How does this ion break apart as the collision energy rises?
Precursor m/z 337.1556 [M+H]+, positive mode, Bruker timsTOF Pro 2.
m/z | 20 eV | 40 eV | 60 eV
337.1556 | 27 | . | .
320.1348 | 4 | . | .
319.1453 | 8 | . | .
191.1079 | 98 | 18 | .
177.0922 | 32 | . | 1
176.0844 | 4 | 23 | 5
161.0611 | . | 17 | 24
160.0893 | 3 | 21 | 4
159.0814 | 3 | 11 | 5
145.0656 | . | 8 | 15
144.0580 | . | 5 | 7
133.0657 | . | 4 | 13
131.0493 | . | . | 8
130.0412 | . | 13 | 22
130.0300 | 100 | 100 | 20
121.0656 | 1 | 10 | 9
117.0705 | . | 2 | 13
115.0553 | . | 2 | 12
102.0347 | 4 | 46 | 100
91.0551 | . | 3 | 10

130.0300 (C8H4NO+) dominates at low energy and 102.0347 (C7H4N+) at high energy.
{"formula": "C20H20N2O3", "smiles": "COc1cc(CC2CN(C(=O)c3ccc(C#N)cc3)C2)cc(OC)c1"}
